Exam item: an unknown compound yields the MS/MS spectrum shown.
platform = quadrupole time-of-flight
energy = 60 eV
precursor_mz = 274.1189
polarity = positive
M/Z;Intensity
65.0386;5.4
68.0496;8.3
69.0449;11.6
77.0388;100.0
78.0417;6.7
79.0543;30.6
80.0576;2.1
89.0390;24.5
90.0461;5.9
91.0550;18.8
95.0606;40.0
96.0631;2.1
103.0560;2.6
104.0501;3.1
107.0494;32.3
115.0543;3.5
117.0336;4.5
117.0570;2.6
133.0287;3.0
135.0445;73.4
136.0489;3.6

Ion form [M+H]+; neutral M computed as 274.1189 - 1.0073 = 273.1116.
At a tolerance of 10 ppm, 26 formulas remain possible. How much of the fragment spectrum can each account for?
C14H15N3O3 +1.0 ppm, 98%
C11H16FN3O4 -3.2 ppm, 96%
C8H16N7O2P +4.8 ppm, 99%
C12H14F3N3O +10.0 ppm, 98%
Result: C14H15N3O3 (+1.0 ppm, RDBE 9). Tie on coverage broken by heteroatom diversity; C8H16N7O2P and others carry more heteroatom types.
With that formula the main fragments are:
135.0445 C8H7O2+, loss of C6H9N3O
107.0494 C7H7O+, loss of C7H9N3O2
95.0606 C5H7N2+, loss of C9H9NO3
91.0550 C7H7+, loss of C7H9N3O3; benzyl/tropylium
89.0390 C7H5+, loss of C7H11N3O3
79.0543 C6H7+, loss of C8H9N3O3
77.0388 C6H5+, loss of C8H11N3O3; phenyl
69.0449 C3H5N2+, loss of C11H11NO3
68.0496 C4H6N+, loss of C10H10N2O3
These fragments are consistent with 3-{[2-(1H-pyrazol-1-yl)propanamido]methyl}benzoic acid, C14H15N3O3 (CC(C(=O)NCc1cccc(C(=O)O)c1)n1cccn1).
